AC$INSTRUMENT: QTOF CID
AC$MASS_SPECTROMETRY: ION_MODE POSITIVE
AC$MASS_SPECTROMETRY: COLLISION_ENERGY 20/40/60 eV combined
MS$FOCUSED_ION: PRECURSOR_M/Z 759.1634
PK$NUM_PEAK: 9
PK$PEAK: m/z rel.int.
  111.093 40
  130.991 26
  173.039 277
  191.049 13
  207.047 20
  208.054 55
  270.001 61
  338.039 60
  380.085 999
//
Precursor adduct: [2M+H]+. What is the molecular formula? C15H17N5O3S2. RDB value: 10. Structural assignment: COc1cccc(-c2nsc(NS(=O)(=O)c3cn(C(C)C)cn3)n2)c1.
